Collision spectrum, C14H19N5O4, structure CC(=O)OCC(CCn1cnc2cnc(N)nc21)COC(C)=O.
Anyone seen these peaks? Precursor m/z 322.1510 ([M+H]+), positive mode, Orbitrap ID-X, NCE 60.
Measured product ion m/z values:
S (>30%): [136.0615 [C5H6N5+]]
M (5-30%): [43.0177 [C2H3O+]; 57.0697 [C4H9+]; 67.0539 [C5H7+]; 85.0645 [C5H9O+]; 109.0506; 148.0616 [C6H6N5+]; 202.1088 [C10H12N5+]]
